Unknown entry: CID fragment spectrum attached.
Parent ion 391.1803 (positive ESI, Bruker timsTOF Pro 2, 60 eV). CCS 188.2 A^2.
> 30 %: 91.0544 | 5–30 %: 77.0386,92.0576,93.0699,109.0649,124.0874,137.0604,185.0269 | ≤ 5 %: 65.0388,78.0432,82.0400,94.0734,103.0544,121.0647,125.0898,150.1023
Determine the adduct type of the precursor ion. [M+H]+. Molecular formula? C19H26N4O3S. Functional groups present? methoxy; sulfonamide; benzene ring; piperidine. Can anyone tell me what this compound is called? 1-(2-methoxy-5-methylbenzenesulfonyl)-2-{5H,6H,7H,8H-[1,2,4]triazolo[4,3-a]pyridin-3-yl}piperidine. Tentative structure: COc1ccc(C)cc1S(=O)(=O)N1CCCCC1c1nnc2n1CCCC2.
